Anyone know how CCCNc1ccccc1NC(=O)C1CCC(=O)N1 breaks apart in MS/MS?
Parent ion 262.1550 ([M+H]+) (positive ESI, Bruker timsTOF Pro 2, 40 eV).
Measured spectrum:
+++ (above 30% of base peak)	84.045 [C4H6NO+]	108.069 [C6H8N2+]	109.077 [C6H9N2+]
++ (5-30%)	92.050 [C6H6N+]	119.061 [C7H7N2+]	151.124 [C9H15N2+]	157.076 [C10H9N2+]	161.108 [C10H13N2+]
+ (below 5%)	107.061 [C6H7N2+]	121.077 [C7H9N2+]	185.072 [C11H9N2O+]	199.124 [C13H15N2+]
CCS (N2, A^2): 164.8
